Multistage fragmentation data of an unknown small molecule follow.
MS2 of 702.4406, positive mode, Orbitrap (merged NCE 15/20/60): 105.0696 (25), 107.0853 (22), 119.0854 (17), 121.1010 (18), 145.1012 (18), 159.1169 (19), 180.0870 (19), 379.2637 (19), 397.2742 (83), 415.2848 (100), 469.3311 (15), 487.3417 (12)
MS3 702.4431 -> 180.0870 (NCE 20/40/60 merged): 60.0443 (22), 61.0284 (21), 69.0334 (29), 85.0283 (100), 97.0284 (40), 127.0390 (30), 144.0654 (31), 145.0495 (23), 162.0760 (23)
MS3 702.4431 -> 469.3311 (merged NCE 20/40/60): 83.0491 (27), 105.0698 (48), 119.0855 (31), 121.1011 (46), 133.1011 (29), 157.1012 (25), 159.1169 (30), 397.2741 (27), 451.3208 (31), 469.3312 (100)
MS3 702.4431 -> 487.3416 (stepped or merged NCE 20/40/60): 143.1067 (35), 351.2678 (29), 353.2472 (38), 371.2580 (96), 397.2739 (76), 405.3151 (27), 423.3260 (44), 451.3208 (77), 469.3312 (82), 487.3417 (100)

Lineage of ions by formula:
C36H64NO12+ -(C6H19NO8)-> C30H45O4+
C36H64NO12+ -(C6H17NO7)-> C30H47O5+
{"adduct": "[M+NH4]+", "formula": "C36H60O12", "smiles": "CC(CC(O)C(O)C(C)(C)O)C1CCC2(C)C3CCC4C(C)(C(=O)OC5OC(CO)C(O)C(O)C5O)C(O)CC(O)C45CC35CCC12C"}
